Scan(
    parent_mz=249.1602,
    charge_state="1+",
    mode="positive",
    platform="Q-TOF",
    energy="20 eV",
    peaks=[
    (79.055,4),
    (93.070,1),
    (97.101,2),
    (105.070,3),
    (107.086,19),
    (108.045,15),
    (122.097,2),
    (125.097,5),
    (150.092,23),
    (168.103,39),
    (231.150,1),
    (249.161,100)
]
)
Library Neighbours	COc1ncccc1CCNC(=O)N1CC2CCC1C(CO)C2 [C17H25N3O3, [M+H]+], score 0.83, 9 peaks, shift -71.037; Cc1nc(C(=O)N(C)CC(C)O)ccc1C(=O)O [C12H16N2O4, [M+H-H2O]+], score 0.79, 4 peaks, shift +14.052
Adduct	[M+H]+
Candidate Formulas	C14H20N2O2 (+1.8 ppm), C11H21FN2O3 (-2.8 ppm), C13H25ClO2 (-5.6 ppm); 7 CHNOPSFCl formulas within 10 ppm
Formula	C14H20N2O2
Smiles	Cn1cccc1C(=O)N1CC2CCC1C(CO)C2
